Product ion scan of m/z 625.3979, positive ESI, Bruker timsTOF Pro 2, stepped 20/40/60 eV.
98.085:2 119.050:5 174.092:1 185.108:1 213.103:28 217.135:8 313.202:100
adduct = [2M+H]+
formula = C18H24N4O
smiles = c1(C)cc(C)n(Cc2cccc(C(=O)N3CCNC(C)C3)c2)n1
name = 1-{3-[(3,5-dimethyl-1H-pyrazol-1-yl)methyl]benzoyl}-3-methylpiperazine
